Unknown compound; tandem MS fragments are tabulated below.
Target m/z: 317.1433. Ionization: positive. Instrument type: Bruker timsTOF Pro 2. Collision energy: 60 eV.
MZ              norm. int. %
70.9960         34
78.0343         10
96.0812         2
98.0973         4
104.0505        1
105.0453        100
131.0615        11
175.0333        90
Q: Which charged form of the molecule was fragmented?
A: [M+H]+
Q: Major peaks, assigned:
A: 175.0333 C9H7N2S+, 105.0453 C6H5N2+, 98.0973 C6H12N+, 78.0343 C5H4N+
Q: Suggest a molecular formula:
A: C16H20N4OS
Q: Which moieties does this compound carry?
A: amide; tertiary amine; pyridine; piperidine; thiazole
Q: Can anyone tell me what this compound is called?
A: 2-methyl-1-{[2-(pyridin-2-yl)-1,3-thiazol-4-yl]methyl}piperidine-2-carboxamide
Q: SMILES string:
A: C1CCC(C)(C(N)=O)N(Cc2csc(-c3ccccn3)n2)C1
